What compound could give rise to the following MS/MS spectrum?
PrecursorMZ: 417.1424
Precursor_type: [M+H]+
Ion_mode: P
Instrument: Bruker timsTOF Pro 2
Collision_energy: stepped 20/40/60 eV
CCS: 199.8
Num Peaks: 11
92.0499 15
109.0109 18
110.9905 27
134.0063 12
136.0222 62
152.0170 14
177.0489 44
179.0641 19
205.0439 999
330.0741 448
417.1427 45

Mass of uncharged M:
416.1341
Looking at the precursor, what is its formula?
C20H25N4O2S2+
Assign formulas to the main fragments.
330.0741 C16H16N3OS2+; 205.0439 C10H9N2OS+; 177.0489 C9H9N2S+; 136.0222 C7H6NS+
m/z 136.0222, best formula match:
C7H6NS+
Observed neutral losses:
C4H9NO (morpholine) to 330.0741
What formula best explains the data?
C20H24N4O2S2
Total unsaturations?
11
Anyone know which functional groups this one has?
amide; tertiary amine; morpholine; thiophene; pyrimidine
What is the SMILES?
Cc1nc(C)c2c(C)c(C(=O)NCC(c3cccs3)N3CCOCC3)sc2n1
